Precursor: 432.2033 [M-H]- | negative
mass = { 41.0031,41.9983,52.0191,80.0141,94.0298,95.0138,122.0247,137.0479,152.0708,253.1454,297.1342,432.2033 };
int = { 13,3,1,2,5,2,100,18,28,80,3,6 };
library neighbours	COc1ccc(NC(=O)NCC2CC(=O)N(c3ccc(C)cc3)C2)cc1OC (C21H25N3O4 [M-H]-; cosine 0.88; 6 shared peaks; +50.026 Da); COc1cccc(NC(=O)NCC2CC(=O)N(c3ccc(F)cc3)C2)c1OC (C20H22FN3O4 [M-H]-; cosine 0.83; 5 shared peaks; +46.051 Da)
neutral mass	433.2114
candidate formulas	C15H37FN5O2PS2 (-1.1 ppm), C24H27N5O3 (-1.9 ppm), C23H35Cl2F2N (-2.0 ppm), C15H29FN9O3P (-2.1 ppm); 57 CHNOPSFCl formulas within 5 ppm
formula	C24H27N5O3
precursor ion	C24H26N5O3-
fragments	253.1454 C15H17N4-
diagnostic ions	41.9983 = cyanate
rdbe	14
groups	methoxy, urea, benzene ring, piperidine
smiles	COc1ccc(NC(=O)Nc2cccc(-c3ccc(N4CCCCC4)nn3)c2)c(OC)c1
name	3-(2,4-DIMETHOXYPHENYL)-1-{3-[6-(PIPERIDIN-1-YL)PYRIDAZIN-3-YL]PHENYL}UREA
instrument	Orbitrap ID-X, MSn scans merged into one pseudo-MS2
collision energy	NCE 15/20/40/60 merged
